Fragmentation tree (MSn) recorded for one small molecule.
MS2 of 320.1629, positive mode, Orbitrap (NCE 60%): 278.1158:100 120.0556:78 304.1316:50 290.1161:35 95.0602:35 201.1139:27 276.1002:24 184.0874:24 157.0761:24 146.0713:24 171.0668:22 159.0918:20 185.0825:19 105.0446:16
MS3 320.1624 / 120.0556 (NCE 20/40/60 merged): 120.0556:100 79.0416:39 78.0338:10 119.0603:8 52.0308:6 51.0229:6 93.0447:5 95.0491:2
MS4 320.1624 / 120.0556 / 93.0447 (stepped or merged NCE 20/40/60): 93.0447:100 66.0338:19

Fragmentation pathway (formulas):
C17H18N7+, minus C11H12N4 gives C6H6N3+, minus CHN gives C5H5N2+
adduct	[M+H]+
formula	C17H17N7
smiles	Nc1ncc(-c2ccnc(Nc3ccncc3)n2)c(CC2CC2)n1
name	Pik-iii
